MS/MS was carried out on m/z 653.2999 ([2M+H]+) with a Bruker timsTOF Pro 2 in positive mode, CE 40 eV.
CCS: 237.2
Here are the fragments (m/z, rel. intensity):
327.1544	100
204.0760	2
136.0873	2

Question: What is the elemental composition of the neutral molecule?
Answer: C14H17F3N6
Question: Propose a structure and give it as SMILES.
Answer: CCc1cc(NCc2nnc3n2CCC(C(F)(F)F)C3)ncn1
